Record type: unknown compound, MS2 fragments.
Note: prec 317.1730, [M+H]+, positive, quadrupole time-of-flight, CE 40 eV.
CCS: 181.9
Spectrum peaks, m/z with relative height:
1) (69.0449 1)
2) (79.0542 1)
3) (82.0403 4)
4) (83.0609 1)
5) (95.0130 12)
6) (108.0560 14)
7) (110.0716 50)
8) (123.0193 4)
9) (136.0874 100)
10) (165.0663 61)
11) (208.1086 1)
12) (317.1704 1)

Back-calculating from [M+H]+, 317.1730 - 1.0073 yields a neutral mass of 316.1657 Da.
Formula: C15H20N6O2, +3.0 ppm, RDBE 9 (one of 34 candidates at 10 ppm).
Breaking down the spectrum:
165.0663 C8H9N2O2+, loss of C7H12N4
136.0874 C7H10N3+, loss of C8H11N3O2
123.0193 C5H3N2O2+, loss of C10H18N4
110.0716 C5H8N3+, loss of C10H13N3O2
108.0560 C5H6N3+, loss of C10H15N3O2
82.0403 C3H4N3+, loss of C12H17N3O2
Observed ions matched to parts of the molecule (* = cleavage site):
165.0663 *C(=O)c1ccc(=O)n(CCC)n1
136.0874 *C(C)c1nnc2n1CCC2
123.0193 *C(=O)c1ccc(=O)n(*)n1
110.0716 *c1nnc2n1CCC2
Spectrum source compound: CCCn1nc(C(=O)NC(C)c2nnc3n2CCC3)ccc1=O, C15H20N6O2.
